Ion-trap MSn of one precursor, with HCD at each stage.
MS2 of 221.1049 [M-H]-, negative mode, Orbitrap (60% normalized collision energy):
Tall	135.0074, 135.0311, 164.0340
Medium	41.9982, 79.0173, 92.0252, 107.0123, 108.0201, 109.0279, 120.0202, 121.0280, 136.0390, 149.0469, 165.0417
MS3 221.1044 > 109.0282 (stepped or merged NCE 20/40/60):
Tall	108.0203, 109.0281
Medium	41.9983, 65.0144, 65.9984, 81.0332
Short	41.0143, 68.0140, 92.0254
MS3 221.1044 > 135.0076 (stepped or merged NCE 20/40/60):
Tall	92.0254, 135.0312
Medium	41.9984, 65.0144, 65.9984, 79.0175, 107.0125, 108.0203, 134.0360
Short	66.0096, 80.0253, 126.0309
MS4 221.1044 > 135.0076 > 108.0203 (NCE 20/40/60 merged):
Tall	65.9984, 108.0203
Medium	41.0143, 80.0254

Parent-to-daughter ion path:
C10H13N4O2- -(C5H12N)-> C5HN3O2-
Q: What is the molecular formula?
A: C10H14N4O2
Q: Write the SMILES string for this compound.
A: CC(C)Cn1c(=O)n(C)c(=O)c2[nH]cnc21
Q: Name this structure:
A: 3-Isobutyl-1-methylxanthine
